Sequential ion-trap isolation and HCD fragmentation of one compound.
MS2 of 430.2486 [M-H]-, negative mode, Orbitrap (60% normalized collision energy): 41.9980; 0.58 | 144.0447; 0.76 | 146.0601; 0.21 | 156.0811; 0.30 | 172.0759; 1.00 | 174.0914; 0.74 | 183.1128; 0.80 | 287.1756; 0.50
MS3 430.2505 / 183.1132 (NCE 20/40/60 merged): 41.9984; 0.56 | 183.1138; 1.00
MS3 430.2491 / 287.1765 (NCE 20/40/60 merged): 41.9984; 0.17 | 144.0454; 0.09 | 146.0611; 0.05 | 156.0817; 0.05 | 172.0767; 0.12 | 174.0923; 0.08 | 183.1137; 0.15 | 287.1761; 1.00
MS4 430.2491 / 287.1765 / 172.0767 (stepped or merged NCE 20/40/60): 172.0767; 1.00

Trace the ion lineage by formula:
C27H32N3O2-, minus C18H17N gives C9H15N2O2-
C27H32N3O2-, minus C10H9N gives C17H23N2O2-, minus C6H13NO gives C11H10NO-
Q: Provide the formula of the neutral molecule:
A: C27H33N3O2
Q: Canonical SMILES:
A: CC(C)CCNC(=O)C1(C)CCc2ccccc2C(=O)N1CCc1c[nH]c2ccccc12
